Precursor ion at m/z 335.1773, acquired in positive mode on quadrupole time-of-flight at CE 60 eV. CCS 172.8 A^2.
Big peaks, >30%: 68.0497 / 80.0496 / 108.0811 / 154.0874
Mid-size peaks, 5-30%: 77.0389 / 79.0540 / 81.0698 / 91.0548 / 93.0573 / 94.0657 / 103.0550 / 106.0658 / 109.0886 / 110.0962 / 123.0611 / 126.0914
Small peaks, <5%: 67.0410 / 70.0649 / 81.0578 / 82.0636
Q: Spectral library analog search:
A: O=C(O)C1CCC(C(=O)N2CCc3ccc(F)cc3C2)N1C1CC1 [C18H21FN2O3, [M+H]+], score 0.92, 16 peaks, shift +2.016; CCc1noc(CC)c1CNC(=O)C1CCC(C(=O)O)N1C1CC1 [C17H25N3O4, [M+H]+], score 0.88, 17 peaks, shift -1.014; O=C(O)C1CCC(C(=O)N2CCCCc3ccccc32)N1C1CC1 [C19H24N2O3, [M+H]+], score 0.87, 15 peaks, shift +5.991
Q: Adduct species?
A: [M+H]+
Q: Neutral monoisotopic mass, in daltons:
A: 334.1693
Q: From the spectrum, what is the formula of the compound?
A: C18H23FN2O3
Q: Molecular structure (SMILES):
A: CN(CCc1ccc(F)cc1)C(=O)C1CCC(C(=O)O)N1C1CC1
